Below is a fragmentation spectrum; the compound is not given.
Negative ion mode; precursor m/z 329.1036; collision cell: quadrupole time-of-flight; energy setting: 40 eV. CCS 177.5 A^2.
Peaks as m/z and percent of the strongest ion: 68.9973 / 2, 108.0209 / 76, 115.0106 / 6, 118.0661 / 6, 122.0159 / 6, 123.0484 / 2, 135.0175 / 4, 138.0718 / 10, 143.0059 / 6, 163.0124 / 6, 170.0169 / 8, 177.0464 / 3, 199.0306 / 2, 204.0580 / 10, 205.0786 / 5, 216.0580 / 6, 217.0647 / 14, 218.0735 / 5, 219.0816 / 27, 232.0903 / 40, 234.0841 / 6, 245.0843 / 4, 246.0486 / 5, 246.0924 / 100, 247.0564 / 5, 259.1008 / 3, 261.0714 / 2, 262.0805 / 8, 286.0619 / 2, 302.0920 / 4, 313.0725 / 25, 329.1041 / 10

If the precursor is [M-H]-, then M = 329.1036 + 1.0073 = 330.1109 Da.
Within 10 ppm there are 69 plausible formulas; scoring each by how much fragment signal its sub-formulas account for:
C9H12F2N10O2 -1.2 ppm, 98%
C14H14F4N4O +1.5 ppm, 98%
C10H16FN8O2P -2.8 ppm, 91%
Coverage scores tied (C14H14F4N4O, C9H12F2N10O2); formula set to C14H14F4N4O (+1.5 ppm, RDBE 8).
Annotated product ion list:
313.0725 C13H9F4N4O-, loss of CH4
232.0903 C12H11FN3O-, loss of C2H2F3N
216.0580 C11H7FN3O-, loss of C3H6F3N
204.0580 C10H7FN3O-, loss of C4H6F3N
170.0169 C6H2F2N3O-, loss of C8H11F2N
138.0718 C8H9FN-, loss of C6H4F3N3O
122.0159 C5HFN3-, loss of C9H12F3NO
118.0661 C8H8N-, loss of C6H5F4N3O
108.0209 C4H2N3O-, loss of C10H11F4N
Bond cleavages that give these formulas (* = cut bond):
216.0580 *Cn1cc(NC(=O)c2ccc(*)c(F)c2)cn1
204.0580 *c1ccc(C(=O)Nc2cnn(*)c2)cc1F
138.0718 *c1ccc(N(C)C)c(F)c1
118.0661 *c1ccc(N(C)C)c(*)c1
Identity: 4-(dimethylamino)-3-fluoro-N-[1-(2,2,2-trifluoroethyl)-1H-pyrazol-4-yl]benzamide, C14H14F4N4O, structure CN(C)c1ccc(C(=O)Nc2cnn(CC(F)(F)F)c2)cc1F.
